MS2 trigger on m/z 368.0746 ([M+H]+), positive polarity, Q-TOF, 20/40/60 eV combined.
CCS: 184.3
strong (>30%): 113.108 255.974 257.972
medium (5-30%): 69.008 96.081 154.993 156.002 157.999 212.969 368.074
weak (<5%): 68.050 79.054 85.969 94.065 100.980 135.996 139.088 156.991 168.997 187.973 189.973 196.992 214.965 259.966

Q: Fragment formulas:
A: 255.974 C9H4ClFN3OS+, 212.969 C8H3ClFN2S+, 113.108 C6H13N2+, 96.081 C6H10N+, 69.008 C2HN2O+
Q: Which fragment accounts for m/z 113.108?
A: C6H13N2+
Q: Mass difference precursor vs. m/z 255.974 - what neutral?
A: C6H12N2
Q: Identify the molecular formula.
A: C15H15ClFN5OS
Q: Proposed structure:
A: O=C(Nc1nnc(-c2c(F)cccc2Cl)s1)N1CC2CCC1CN2
